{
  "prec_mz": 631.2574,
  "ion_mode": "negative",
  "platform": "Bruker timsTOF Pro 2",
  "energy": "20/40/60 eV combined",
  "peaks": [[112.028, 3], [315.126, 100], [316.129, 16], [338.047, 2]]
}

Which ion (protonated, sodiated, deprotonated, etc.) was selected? [2M-H]-
So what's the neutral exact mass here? 316.1336
Which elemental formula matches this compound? C16H17FN4O2
Label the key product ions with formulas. 315.126 C16H16FN4O2-
